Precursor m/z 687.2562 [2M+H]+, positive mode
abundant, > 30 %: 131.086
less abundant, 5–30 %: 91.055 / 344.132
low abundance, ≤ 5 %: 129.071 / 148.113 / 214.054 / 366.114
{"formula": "C19H21NO3S", "diagnostic_ions": "91.055 = benzyl/tropylium", "smiles": "Cc1cccc(S(=O)(=O)CC(=O)NC(c2ccccc2)C2CC2)c1", "name": "N-[cyclopropyl(phenyl)methyl]-2-(3-methylbenzenesulfonyl)acetamide", "instrument": "Bruker timsTOF Pro 2", "collision_energy": "stepped 20/40/60 eV", "ccs": "254.9"}
